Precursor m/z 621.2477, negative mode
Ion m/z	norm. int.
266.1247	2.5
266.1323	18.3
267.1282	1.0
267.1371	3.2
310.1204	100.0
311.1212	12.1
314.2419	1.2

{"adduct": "[2M-H]-", "formula": "C17H17N3O3", "groups": "carboxylic acid, amide, benzene ring, pyrazole", "smiles": "c1c(CNC(=O)C2CC23CC3)cccc1-n1ccc(C(=O)O)n1", "name": "1-{3-[({spiro[2.2]pentan-1-yl}formamido)methyl]phenyl}-1H-pyrazole-3-carboxylic acid", "instrument": "Bruker timsTOF Pro 2", "collision_energy": "20 eV", "ccs": "243.3"}
